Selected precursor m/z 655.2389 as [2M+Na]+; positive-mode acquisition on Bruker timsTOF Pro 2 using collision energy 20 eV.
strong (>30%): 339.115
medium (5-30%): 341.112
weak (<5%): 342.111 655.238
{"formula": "C17H20N2O2S"}
